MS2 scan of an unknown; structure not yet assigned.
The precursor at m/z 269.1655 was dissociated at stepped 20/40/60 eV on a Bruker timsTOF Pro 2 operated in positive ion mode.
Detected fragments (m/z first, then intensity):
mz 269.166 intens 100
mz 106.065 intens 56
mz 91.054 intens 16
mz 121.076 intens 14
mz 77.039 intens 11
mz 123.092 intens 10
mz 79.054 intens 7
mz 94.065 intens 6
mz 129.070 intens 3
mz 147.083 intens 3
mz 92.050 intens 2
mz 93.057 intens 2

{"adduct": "[M+H]+", "neutral_mass": "268.1576", "precursor_ion": "C17H21N2O+", "fragments": "121.076 C7H9N2+, 106.065 C7H8N+, 91.054 C7H7+", "diagnostic_ions": "91.054 = benzyl/tropylium, 77.039 = phenyl", "formula": "C17H20N2O", "groups": "amide; benzene ring; pyridine", "smiles": "c1nc(C)ccc1CNC(=O)CCCc1ccccc1", "name": "N-[(6-methylpyridin-3-yl)methyl]-4-phenylbutanamide"}
